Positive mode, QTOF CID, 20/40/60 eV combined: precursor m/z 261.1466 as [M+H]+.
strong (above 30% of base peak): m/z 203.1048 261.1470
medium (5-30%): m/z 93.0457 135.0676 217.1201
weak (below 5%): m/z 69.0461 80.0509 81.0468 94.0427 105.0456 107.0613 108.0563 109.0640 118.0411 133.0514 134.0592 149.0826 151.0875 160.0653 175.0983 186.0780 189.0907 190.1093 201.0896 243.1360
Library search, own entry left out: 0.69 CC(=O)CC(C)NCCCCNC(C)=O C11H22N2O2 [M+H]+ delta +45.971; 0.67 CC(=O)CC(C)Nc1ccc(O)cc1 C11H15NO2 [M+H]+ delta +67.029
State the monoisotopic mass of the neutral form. 260.1386
Which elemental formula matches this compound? C12H16N6O
Give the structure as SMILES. Nc1nc(N(CCO)C2CC2)cc(-n2cccn2)n1
